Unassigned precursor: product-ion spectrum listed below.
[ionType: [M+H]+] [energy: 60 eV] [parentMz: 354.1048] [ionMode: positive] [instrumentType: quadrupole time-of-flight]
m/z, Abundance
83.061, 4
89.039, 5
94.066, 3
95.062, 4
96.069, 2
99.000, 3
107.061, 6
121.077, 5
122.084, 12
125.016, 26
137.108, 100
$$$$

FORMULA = C16H20ClN3O2S
SMILES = Cc1ccc(S(=O)(=O)N2CC(C)(C)C2c2nccn2C)cc1Cl
